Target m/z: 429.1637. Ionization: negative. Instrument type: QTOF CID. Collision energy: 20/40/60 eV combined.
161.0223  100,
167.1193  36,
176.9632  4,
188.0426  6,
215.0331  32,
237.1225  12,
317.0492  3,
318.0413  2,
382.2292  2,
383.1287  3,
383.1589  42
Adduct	[M+HCOO]-
Candidate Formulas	C19H23F3N2O3 (-1.5 ppm), C27H22F2 (-9.0 ppm), C12H25F5N4O2S (+9.5 ppm); 94 CHNOPSFCl formulas within 10 ppm
Formula	C19H23F3N2O3
Fragments	383.1589 C19H22F3N2O3-, 215.0331 C10H6F3O2-, 167.1193 C9H15N2O-, 161.0223 C7H4F3O-
